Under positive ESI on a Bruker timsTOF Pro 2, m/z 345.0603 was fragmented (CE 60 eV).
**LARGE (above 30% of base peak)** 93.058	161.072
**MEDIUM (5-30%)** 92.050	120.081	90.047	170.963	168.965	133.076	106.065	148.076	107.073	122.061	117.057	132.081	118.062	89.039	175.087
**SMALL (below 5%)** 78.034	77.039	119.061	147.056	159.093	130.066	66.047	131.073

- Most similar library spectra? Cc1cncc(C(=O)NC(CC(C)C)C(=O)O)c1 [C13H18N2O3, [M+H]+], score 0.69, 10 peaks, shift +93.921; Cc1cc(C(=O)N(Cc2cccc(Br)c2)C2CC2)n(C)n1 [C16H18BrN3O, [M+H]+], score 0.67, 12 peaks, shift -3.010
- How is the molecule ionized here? [M+H]+
- Best-fit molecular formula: C17H17BrN2O
- Exercise: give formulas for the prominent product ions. 168.965 C7H6Br+, 161.072 C9H9N2O+, 93.058 C6H7N+, 92.050 C6H6N+, 90.047 C7H6+
- Diagnostic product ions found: 77.039 = phenyl
- Output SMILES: Cc1ccc(C(=O)N(Cc2cccc(Br)c2)C2CC2)cn1
